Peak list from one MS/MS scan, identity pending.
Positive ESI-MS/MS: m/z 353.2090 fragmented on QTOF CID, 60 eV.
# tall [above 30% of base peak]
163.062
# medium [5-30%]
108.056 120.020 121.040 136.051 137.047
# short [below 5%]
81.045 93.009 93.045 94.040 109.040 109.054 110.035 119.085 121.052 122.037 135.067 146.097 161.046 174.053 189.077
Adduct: [M+H]+
Neutral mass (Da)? 352.2012
Report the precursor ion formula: C19H25N6O+
Give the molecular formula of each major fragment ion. 163.062 C7H7N4O+, 161.046 C7H5N4O+, 137.047 C5H5N4O+, 120.020 C5H2N3O+, 108.056 C5H6N3+
Can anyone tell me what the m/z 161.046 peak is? C7H5N4O+
Which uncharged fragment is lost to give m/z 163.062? C12H18N2
So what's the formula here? C19H24N6O
Total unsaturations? 11
What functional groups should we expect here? secondary amine, aniline nitrogen, urea, benzene ring, piperazine, pyrimidine
State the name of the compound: 8-methyl-N-[2-(piperazin-1-yl)pyrimidin-5-yl]-1,2,3,4-tetrahydroisoquinoline-2-carboxamide
Deduced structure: Cc1cccc2c1CN(C(=O)Nc1cnc(N3CCNCC3)nc1)CC2
